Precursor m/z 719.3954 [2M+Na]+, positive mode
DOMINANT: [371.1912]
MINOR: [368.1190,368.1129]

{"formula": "C17H27F3N2O2", "instrument": "Bruker timsTOF Pro 2", "collision_energy": "60 eV", "ccs": "252.3"}
